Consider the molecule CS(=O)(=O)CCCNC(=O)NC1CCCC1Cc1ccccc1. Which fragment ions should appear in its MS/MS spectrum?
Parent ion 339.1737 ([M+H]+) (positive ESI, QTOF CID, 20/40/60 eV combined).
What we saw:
m/e | 78.9849 | 91.0543 | 121.0322 | 123.0284 | 138.0589 | 140.0551 | 159.1173 | 339.1733
I(rel) | 4 | 19 | 74 | 4 | 100 | 5 | 3 | 6
